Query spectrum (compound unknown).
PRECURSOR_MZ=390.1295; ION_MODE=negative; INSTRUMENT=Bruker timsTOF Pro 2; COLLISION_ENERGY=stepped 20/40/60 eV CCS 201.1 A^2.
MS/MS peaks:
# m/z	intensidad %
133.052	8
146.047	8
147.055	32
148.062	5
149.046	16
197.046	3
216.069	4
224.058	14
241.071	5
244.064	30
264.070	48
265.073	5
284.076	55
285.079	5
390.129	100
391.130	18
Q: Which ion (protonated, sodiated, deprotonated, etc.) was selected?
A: [M-H]-
Q: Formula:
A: C17H16F3N7O
Q: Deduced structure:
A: FC(F)(F)C1(c2nc(-c3nnc(C4CC4)[nH]3)no2)CCN(c2ccccn2)C1
